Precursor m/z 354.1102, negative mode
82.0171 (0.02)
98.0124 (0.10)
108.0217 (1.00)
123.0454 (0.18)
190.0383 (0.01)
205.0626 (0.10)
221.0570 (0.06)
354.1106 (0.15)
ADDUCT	[M-H]-
FORMULA	C18H17N3O5
FRAGMENTS	123.0454 C7H7O2-, 108.0217 C4H2N3O-
SMILES	COc1ccc(OCC(=O)Nc2nonc2-c2ccc(OC)cc2)cc1
INSTRUMENT	Bruker timsTOF Pro 2
COLLISION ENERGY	stepped 20/40/60 eV
CCS	181.7
